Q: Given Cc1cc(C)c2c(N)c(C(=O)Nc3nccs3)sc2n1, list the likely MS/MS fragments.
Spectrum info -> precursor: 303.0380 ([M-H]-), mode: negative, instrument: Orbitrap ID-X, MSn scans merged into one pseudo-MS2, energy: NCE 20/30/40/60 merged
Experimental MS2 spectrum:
productMz 269.0499 intensity 100, productMz 177.0488 intensity 42 annotation C9H9N2S-, productMz 303.0367 intensity 21 annotation C13H11N4OS2-, productMz 201.0364 intensity 15 annotation C10H7N3S-, productMz 99.0017 intensity 11 annotation C3H3N2S-, productMz 65.0143 intensity 8, productMz 70.9834 intensity 7, productMz 268.0422 intensity 4,
productMz 57.9755 intensity 3, productMz 67.0301 intensity 3, productMz 187.0333 intensity 2 annotation C10H7N2S-
